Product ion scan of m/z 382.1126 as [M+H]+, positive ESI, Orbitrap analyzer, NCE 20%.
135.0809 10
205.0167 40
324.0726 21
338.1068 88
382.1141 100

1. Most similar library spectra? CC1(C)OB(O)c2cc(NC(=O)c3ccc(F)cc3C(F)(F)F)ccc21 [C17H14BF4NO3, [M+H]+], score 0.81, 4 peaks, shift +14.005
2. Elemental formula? C19H17BClN3O3
3. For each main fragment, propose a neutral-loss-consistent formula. 338.1068 C19H17ClN3O+, 205.0167 C10H6ClN2O+, 135.0809 C9H11O+
4. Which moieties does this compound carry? amide, benzene ring, pyrazole, aryl chloride
5. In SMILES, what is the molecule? CC1(C)OB(O)c2cc(NC(=O)c3ccc(-n4cccn4)cc3Cl)ccc21
